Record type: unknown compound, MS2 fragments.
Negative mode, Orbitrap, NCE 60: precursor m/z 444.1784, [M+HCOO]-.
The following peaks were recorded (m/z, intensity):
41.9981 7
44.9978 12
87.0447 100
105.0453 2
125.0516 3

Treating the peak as [M+HCOO]- leaves a neutral of 444.1784 - 44.9982 = 399.1802 Da.
formula_candidates=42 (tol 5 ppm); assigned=C18H26FN3O6; error=-0.9 ppm; rdbe=7
Which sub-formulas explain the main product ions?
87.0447 C4H7O2-, loss of C15H20FN3O6
44.9978 CHO2-, loss of C18H26FN3O6
41.9981 CNO-, loss of C18H27FN2O7; cyanate
What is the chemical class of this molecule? Pyrimidine nucleosides / Pyrimidine 2-deoxyribonucleosides
These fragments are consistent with Mericitabine, C18H26FN3O6 (CC(C)C(=O)OCC1OC(n2ccc(N)nc2=O)C(C)(F)C1OC(=O)C(C)C).
